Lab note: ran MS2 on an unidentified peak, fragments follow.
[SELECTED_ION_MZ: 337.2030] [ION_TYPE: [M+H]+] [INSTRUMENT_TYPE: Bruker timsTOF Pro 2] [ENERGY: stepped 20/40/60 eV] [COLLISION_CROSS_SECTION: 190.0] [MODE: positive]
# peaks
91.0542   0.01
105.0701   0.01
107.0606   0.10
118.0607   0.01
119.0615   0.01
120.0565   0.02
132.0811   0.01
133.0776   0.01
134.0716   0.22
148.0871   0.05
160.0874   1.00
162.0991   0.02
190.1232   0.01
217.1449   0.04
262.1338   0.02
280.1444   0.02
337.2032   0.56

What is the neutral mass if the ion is [M+H]+? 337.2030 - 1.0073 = 336.1957 Da.
Accurate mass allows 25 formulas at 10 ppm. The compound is C20H24N4O (+2.1 ppm, 11 rings plus double bonds).
Consistent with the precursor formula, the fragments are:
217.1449 C12H17N4+, loss of C8H8O
160.0874 C9H10N3+, loss of C11H15NO
148.0871 C8H10N3+, loss of C12H15NO
134.0716 C7H8N3+, loss of C13H17NO
Assigned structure C1C(C)OC(c2ccccc2)CN1Cc1cn2c(C)cc(C)nc2n1; molecular formula C20H24N4O.
